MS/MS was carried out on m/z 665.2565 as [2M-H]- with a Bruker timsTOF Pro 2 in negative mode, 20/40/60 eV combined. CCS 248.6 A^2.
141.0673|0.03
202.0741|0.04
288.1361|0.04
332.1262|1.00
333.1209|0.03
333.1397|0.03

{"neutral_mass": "333.1325", "formula": "C16H19N3O5", "precursor_ion": "C32H37N6O10-", "groups": "carboxylic acid, methoxy, tertiary amine, benzene ring, morpholine", "smiles": "COc1cc(-c2noc(CN3CCOCC3C(=O)O)n2)ccc1C", "name": "4-{[3-(3-methoxy-4-methylphenyl)-1,2,4-oxadiazol-5-yl]methyl}morpholine-3-carboxylic acid"}
